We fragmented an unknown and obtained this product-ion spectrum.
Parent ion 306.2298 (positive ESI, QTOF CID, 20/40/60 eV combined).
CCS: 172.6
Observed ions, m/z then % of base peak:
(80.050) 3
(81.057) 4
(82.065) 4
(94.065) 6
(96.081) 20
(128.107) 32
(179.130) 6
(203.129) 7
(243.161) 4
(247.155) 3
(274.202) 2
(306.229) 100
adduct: [M+H]+
precursor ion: C16H28N5O+
fragments: 243.161 C14H19N4+; 203.129 C11H15N4+; 179.130 C9H15N4+; 128.107 C7H14NO+; 96.081 C6H10N+; 94.065 C6H8N+; 82.065 C5H8N+; 81.057 C5H7N+
formula: C16H27N5O
groups: methoxy, tertiary amine, aniline nitrogen, pyrrolidine, pyrimidine
smiles: COC1CC(CN(C)c2cc(N3CCCC3)ncn2)N(C)C1
